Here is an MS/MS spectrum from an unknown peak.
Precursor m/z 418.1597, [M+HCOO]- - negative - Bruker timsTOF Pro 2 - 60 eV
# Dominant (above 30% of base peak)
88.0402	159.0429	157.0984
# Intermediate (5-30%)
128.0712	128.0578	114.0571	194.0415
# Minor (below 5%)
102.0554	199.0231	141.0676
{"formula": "C17H22F3N3O3", "groups": "amide, methoxy, urea, benzene ring, piperazine, trifluoromethyl", "smiles": "COCC(=O)N1CCN(C(=O)NCc2ccc(C(F)(F)F)cc2C)CC1"}
